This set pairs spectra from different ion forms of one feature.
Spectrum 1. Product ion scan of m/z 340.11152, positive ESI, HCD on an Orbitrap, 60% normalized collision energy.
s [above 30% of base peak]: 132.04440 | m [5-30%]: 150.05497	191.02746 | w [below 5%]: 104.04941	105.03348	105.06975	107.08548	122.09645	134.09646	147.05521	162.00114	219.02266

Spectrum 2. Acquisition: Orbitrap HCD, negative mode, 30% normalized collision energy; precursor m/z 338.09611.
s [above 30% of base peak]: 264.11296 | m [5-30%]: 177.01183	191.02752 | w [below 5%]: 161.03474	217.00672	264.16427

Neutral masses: 339.1042 from 340.11152 as [M+H]+; 339.1034 from 338.09611 as [M-H]-.
formula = C18H17N3O2S
fragments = from the [M-H]- precursor, 217.00672 C10H5N2O2S-; 191.02752 C9H7N2OS-; 177.01183 C8H5N2OS-
smiles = n1c(SCC(=O)Nc2c(C)cccc2C)[nH]c2ccccc2c1=O
